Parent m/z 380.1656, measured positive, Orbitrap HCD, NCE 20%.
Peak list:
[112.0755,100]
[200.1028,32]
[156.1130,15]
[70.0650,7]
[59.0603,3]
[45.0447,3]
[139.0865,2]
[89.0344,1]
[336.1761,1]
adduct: [M+H]+
formula: C14H25N3O9
class: Organic oxygen compounds > Organooxygen compounds > Carbohydrates and carbohydrate conjugates
smiles: C1(O)C(O)C(O)C(O)C(OC2OC(C)C(N=C(N)C(=O)O)CC2N)C1O
name: Kasuminl
